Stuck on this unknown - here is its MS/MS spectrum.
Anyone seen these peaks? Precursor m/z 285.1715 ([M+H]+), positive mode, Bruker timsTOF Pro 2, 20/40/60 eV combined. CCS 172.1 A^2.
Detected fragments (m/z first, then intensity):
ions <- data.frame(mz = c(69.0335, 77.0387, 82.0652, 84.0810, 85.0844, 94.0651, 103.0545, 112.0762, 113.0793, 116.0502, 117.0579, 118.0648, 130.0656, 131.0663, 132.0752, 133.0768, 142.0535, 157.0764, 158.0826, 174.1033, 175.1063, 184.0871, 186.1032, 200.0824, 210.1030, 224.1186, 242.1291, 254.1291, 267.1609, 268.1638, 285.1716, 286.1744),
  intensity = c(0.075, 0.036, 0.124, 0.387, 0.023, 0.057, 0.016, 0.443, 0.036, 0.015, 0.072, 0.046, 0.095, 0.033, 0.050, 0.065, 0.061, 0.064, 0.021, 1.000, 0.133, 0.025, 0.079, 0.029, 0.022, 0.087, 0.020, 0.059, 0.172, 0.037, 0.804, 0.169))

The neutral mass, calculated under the [M+H]+ assumption, is 285.1715 - 1.0073 = 284.1642 Da.
Filtering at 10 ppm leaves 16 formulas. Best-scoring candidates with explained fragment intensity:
C16H20N4O +1.8 ppm, 85%
C13H21FN4O2 -2.2 ppm, 39%
C14H25N2O2P -4.0 ppm, 36%
C9H17FN10 +7.2 ppm, 63%
Alternative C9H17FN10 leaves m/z 267.1609 unexplained; C16H20N4O annotates it as C16H19N4+.
The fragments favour C16H20N4O (+1.8 ppm; RDBE 9).
Fragments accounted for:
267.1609 C16H19N4+, loss of water (H2O)
174.1033 C10H12N3+, loss of C6H9NO
112.0762 C6H10NO+, loss of C10H11N3
84.0810 C5H10N+, loss of C11H11N3O
82.0652 C5H8N+, loss of C11H13N3O
Substructures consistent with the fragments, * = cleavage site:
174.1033 *Nc1cc(C)n(-c2ccccc2)n1
112.0762 *C(=O)C1CCN(C)C1
84.0810 *C1CCN(C)C1
82.0652 *C1CCN(C)C1
The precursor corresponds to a C16H20N4O species with structure Cc1cc(NC(=O)C2CCN(C)C2)nn1-c1ccccc1.
